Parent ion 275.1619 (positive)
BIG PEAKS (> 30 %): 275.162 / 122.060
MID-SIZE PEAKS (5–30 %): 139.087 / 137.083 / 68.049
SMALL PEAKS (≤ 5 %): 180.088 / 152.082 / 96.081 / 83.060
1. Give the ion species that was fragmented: [M+H]+
2. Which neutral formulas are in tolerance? C13H18N6O (+1.5 ppm), C18H20F2 (+4.8 ppm), C17H22O3 (-8.3 ppm); 14 CHNOPSFCl formulas within 10 ppm
3. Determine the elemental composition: C13H18N6O
4. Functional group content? amide; secondary amine; pyrrolidine
5. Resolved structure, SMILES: O=C(NC1CNCC1n1ccnn1)c1ccc(C)n1C
6. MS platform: Bruker timsTOF Pro 2
7. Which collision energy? 20 eV
8. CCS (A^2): 162.3
